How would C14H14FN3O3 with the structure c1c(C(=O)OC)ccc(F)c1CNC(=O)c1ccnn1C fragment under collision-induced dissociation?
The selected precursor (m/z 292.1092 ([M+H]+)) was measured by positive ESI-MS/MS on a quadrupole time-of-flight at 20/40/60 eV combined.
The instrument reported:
83.029,8; 83.060,5 C4H7N2+; 107.030,3 C7H4F+; 108.038,6 C7H5F+; 109.044,43 C7H6F+; 133.029,10 C8H5O2+; 136.033,2; 137.040,37 C8H6FO+; 167.051,45 C9H8FO2+; 260.084,100 C13H11FN3O2+; 292.109,18 C14H15FN3O3+.
CCS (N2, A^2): 172.0
